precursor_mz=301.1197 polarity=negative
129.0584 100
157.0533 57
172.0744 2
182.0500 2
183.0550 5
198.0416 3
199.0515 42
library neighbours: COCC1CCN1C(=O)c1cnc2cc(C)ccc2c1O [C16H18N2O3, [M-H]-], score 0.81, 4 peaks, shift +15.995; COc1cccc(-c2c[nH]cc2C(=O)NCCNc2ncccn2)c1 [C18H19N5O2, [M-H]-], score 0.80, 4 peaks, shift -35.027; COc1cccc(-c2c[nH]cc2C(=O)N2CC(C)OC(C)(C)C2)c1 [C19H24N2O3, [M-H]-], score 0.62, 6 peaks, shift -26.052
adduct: [M-H]-
candidate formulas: C16H18N2O4 (+1.1 ppm), C9H18N8O2S (-1.2 ppm), C10H23ClN2O6 (+8.3 ppm); 41 CHNOPSFCl formulas within 10 ppm
formula: C16H18N2O4
smiles: COC(=O)CCNC(=O)c1c[nH]cc1-c1cccc(OC)c1
instrument: Bruker timsTOF Pro 2
collision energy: 60 eV
ccs: 174.9
